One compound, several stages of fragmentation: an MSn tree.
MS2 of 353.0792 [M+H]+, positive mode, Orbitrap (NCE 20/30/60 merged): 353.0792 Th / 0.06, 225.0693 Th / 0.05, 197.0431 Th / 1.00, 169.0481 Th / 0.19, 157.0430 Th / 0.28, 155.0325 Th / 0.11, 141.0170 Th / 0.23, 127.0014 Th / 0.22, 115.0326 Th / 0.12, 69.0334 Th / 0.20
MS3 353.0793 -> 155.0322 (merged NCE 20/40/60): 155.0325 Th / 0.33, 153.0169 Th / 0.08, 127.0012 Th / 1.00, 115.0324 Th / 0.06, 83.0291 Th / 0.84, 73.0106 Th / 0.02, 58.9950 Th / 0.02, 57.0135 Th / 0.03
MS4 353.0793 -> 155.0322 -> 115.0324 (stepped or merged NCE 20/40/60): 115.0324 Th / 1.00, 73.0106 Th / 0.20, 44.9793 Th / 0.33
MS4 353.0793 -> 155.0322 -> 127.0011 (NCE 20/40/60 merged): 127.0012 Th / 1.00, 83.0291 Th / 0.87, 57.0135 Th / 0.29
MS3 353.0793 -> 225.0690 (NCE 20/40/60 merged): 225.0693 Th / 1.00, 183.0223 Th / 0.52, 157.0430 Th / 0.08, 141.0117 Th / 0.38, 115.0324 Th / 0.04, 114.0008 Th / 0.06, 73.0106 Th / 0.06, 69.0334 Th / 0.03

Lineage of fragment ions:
C16H18FN2O2S2+ -(C8H10N2O2S)-> C8H8FS+ -(C2H4)-> C6H4FS+
C16H18FN2O2S2+ -(C6H5FS)-> C10H13N2O2S+
{"formula": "C16H17FN2O2S2", "smiles": "CC(=O)c1sc(NC(=O)CCCSc2ccc(F)cc2)nc1C"}
